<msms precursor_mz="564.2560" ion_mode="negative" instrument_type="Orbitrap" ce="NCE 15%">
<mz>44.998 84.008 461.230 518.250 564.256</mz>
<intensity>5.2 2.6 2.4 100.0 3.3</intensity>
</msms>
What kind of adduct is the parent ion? [M+HCOO]-. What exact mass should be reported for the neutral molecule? 519.2594. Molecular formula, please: C27H33N7O4. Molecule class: Benzene and substituted derivatives / N-phenylureas. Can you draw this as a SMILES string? CNC(=O)Nc1ccc(-c2nc(N3CC4CCC(C3)O4)c3cnn(C4CCC5(CC4)OCCO5)c3n2)cc1.
